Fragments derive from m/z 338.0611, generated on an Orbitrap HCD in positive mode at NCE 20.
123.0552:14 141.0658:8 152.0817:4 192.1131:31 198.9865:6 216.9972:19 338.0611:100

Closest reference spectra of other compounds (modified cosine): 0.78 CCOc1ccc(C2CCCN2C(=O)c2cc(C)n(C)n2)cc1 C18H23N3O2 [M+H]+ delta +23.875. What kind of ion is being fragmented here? [M+H]+. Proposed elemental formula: C13H16BrN5O. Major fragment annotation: 198.9865 C7H8BrN2+, 192.1131 C10H14N3O+, 152.0817 C7H10N3O+, 123.0552 C6H7N2O+. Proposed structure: Cc1cc(C(=O)N2CC(Cn3cc(Br)cn3)C2)nn1C.
